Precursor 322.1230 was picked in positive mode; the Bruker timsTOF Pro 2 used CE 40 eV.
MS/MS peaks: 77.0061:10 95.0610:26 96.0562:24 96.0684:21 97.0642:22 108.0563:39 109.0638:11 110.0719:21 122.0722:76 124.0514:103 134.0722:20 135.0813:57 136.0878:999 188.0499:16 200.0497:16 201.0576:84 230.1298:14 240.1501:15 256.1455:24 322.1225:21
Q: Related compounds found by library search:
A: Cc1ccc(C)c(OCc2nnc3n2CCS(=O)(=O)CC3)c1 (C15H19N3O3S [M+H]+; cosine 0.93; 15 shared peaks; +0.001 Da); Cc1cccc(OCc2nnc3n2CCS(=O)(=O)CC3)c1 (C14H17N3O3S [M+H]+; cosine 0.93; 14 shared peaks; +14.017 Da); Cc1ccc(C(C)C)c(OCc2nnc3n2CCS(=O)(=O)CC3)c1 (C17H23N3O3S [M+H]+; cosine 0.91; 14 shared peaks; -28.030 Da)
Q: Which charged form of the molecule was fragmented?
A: [M+H]+
Q: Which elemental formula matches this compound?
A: C15H19N3O3S
Q: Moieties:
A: sulfone; benzene ring
Q: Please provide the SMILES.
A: Cc1ccc(OCc2nnc3n2CCS(=O)(=O)CC3)cc1C
